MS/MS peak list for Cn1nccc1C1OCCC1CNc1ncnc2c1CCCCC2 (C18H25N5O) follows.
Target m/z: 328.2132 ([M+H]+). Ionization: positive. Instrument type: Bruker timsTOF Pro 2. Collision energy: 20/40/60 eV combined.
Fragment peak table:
328.2141 (74)
176.1191 (100)
164.1191 (3)
161.0948 (5)
160.0878 (7)
153.1031 (23)
149.1062 (5)
148.0877 (5)
132.0801 (4)
91.0548 (4)
84.0812 (3)
